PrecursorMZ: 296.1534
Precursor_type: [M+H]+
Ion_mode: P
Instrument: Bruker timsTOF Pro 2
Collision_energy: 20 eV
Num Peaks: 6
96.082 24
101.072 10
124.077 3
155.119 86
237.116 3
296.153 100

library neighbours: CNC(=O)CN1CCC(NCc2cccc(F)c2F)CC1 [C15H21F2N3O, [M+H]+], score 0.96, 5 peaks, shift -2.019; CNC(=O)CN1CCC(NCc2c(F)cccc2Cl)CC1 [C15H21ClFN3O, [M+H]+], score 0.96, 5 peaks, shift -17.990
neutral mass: 295.1451
candidate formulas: C10H19F2N5O3 (+1.8 ppm), C15H22ClN3O (+3.3 ppm), C10H19F6N3 (-7.4 ppm), C8H19ClFN9 (+8.6 ppm); 19 CHNOPSFCl formulas within 10 ppm
formula: C15H22ClN3O
fragments: 155.119 C8H15N2O+; 101.072 C4H9N2O+; 96.082 C6H10N+
smiles: CNC(=O)CN1CCC(NCc2ccccc2Cl)CC1
